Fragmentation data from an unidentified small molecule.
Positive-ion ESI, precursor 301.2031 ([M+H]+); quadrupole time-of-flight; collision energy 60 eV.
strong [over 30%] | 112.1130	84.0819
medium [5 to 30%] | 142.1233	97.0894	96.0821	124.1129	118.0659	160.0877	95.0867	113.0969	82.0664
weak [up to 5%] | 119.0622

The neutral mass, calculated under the [M+H]+ assumption, is 301.2031 - 1.0073 = 300.1958 Da.
How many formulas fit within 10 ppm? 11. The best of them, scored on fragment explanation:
C14H25FN4O2 -1.1 ppm, 92%
C17H24N4O +2.7 ppm, 100%
C10H21FN10 +7.8 ppm, 93%
Annotation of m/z 113.0969 as C7H13O+ requires C17H24N4O; C10H21FN10 cannot supply it.
With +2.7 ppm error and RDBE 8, C17H24N4O fits the fragments better than the alternatives.
Observed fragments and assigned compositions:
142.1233 C8H16NO+, loss of C9H9N3
112.1130 C7H14N+, loss of C10H11N3O
97.0894 C6H11N+, loss of C11H14N3O
96.0821 C6H10N+, loss of C11H15N3O
84.0819 C5H10N+, loss of C12H15N3O
Substructures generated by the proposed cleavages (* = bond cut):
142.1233 *CN1CCCC1C(C)(C)O
112.1130 *N1CCCC1C(*)(C)C
84.0819 *CN1CCCC1*
Taken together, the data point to 2-{1-[(4-methyl-5-phenyl-4H-1,2,4-triazol-3-yl)methyl]pyrrolidin-2-yl}propan-2-ol (C17H24N4O; Cn1c(CN2CCCC2C(C)(C)O)nnc1-c1ccccc1).
